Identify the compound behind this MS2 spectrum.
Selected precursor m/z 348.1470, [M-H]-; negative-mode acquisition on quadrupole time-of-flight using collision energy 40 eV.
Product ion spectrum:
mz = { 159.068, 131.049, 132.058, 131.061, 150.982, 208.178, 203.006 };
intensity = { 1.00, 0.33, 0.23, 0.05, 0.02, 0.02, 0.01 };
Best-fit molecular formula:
C19H19N5O2
Structure, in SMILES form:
Cc1cccc(C(=O)NC(C)C(=O)Nc2ccc(-c3nnc[nH]3)cc2)c1
